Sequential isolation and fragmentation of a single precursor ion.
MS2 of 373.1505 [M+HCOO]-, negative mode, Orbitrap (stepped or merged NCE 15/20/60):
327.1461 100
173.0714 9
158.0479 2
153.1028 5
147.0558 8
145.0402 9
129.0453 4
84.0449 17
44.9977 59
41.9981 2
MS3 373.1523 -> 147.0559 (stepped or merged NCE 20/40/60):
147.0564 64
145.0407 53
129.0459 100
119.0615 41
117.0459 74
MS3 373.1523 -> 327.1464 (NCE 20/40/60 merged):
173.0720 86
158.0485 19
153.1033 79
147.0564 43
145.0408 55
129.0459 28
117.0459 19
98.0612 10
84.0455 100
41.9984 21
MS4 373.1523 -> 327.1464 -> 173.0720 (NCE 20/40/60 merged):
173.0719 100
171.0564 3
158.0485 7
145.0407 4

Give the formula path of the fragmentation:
C18H21N4O5- -(C10H14N2O4)-> C8H7N2O-
C18H21N4O5- -(CH2O2)-> C17H19N4O3- -(C7H10N2O2)-> C10H9N2O-
What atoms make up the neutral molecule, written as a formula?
C17H20N4O3
Elucidated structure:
O=C1CC(C(=O)N2CCN(C(=O)C3CC3)CC2)c2cccnc2N1
